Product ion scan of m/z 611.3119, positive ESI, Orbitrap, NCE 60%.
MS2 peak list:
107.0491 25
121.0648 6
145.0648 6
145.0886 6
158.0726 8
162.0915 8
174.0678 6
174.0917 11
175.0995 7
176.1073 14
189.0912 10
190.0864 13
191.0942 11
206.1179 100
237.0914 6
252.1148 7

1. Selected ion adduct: [M+H]+
2. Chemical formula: C37H42N2O6
3. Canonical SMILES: COc1cc2c(cc1OC)C(Cc1ccc(O)c(Oc3cc4c(cc3OC)CCN(C)C4Cc3ccc(O)cc3)c1)N(C)CC2
4. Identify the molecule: Liensinine
